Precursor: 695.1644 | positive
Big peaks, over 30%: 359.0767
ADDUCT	[2M+Na]+
FORMULA	C16H17ClN2O4
INSTRUMENT	Bruker timsTOF Pro 2
COLLISION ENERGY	20/40/60 eV combined
CCS	243.2
